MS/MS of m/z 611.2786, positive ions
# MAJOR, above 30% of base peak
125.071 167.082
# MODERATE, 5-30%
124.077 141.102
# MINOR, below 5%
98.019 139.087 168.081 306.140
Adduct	[2M+H]+
Neutral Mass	305.1351
Formula	C13H18F3N3O2
Rdbe	5
Groups	lactam; urea; piperazine; trifluoromethyl
Smiles	O=C(NC(C1CC1)C(F)(F)F)N1CCN2C(=O)CCC2C1
Name	N-(1-cyclopropyl-2,2,2-trifluoroethyl)-6-oxo-octahydropyrrolo[1,2-a]pyrazine-2-carboxamide
Instrument	Bruker timsTOF Pro 2
Collision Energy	60 eV
Ccs	250.1
